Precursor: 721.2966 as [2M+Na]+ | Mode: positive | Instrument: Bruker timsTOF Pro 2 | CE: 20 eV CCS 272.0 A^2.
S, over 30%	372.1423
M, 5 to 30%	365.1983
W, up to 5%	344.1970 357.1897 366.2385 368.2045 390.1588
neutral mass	349.1525
formula	C18H23NO6
fragments	372.1423 C18H23NNaO6+
rdbe	8
